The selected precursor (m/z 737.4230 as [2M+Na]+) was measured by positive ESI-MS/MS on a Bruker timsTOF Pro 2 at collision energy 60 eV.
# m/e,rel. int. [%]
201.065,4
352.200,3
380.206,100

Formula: C19H27N5O2
Smiles: Cc1cc(Cn2nnc(C(=O)NC3CCC4CCCCC4C3)c2C)on1
